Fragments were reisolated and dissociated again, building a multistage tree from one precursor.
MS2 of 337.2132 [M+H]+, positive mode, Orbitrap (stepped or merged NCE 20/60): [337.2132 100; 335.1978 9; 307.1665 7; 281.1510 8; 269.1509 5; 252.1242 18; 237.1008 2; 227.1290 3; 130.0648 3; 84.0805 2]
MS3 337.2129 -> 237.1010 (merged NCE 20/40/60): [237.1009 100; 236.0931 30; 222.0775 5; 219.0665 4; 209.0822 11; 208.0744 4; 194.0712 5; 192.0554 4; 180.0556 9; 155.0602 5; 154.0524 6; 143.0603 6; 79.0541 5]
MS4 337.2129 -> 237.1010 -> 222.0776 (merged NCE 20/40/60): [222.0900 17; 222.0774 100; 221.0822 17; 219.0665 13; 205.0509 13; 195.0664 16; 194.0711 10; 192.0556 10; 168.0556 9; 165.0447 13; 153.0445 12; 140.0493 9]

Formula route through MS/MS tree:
C19H25N6+ -(C6H14N)-> C13H11N5+ -(CH3)-> C12H8N5+
MolecularFormula: C19H24N6. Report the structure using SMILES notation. Cc1ccc(Nc2nc(N3CCCCC3)nc3c2cnn3C)c(C)c1.
